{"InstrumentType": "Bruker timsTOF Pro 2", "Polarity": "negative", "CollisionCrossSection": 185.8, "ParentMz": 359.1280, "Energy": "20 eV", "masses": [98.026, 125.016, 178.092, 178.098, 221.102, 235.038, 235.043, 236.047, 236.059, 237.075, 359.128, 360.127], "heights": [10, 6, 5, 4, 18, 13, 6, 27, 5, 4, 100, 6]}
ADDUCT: [M-H]-
NEUTRAL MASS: 360.1353
FORMULA: C18H21ClN4O2
FRAGMENTS: 221.102 C10H13N4O2-, 178.098 C9H12N3O-, 125.016 C7H6Cl-, 98.026 C4H4NO2-
SMILES: CN1C(=O)CC(C(=O)NCCc2cccc(Cl)c2)C1c1cnn(C)c1
NAME: N-[2-(3-chlorophenyl)ethyl]-1-methyl-2-(1-methyl-1H-pyrazol-4-yl)-5-oxopyrrolidine-3-carboxamide
